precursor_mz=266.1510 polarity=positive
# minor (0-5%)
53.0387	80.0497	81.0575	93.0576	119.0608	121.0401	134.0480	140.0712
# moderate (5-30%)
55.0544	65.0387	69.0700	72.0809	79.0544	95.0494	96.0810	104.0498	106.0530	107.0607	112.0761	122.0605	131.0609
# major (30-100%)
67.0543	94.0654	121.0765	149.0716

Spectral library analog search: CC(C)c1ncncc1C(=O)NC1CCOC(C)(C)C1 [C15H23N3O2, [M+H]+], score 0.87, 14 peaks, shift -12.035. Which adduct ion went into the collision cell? [M+H]+. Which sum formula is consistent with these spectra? C13H19N3O3. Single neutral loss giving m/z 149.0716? C5H11NO2. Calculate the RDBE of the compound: 6. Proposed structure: CC(C)c1ncncc1C(=O)NCC(C)(C)C(=O)O. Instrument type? Orbitrap ID-X. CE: NCE 60.
